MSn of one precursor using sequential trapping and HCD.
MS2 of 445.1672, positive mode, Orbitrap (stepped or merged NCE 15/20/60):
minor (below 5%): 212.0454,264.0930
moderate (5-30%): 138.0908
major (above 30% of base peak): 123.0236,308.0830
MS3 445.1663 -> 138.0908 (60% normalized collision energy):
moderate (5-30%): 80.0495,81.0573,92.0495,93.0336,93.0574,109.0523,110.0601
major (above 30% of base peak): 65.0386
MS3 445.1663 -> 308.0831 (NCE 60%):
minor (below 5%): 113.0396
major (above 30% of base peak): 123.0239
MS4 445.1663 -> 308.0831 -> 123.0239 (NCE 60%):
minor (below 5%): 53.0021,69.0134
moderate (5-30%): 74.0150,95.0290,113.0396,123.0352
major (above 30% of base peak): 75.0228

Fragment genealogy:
C25H22FN4O3+ -(C17H10FN3O2)-> C8H12NO+
C25H22FN4O3+ -(C8H11NO)-> C17H11FN3O2+ -(C10H7N3O)-> C7H4FO+
Question: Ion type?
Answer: [M+H]+
Question: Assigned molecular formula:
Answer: C25H21FN4O3
Question: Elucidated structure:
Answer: N(C(=O)c1ccccc1F)c1c(C(=O)Nc2ccc(OCC)cc2)cnn1-c1ccccc1
